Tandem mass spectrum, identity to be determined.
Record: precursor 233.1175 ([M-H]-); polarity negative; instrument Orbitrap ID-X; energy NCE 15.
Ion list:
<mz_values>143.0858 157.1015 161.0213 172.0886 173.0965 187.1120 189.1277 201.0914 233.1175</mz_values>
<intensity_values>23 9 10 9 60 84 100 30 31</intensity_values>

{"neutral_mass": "234.1256", "precursor_ion": "C14H17O3-", "neutral_losses": "CO2 (carbon dioxide) to 189.1277, CH2O2 (formic acid (or H2O + CO)) to 187.1120", "formula": "C14H18O3", "rdbe": "6", "groups": "carboxylic acid; benzene ring", "smiles": "C1CC(C(=O)O)(c2ccc(C)c(C)c2)CCO1", "name": "4-(3,4-dimethylphenyl)oxane-4-carboxylic acid"}
